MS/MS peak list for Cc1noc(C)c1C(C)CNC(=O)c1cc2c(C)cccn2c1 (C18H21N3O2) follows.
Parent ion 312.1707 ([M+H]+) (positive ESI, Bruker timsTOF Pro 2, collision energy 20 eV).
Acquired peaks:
132.081  41 <C9H10N+>, 138.092  8 <C8H12NO+>, 158.060  100 <C10H8NO+>, 312.171  52 <C18H22N3O2+>
CCS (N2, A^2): 173.2
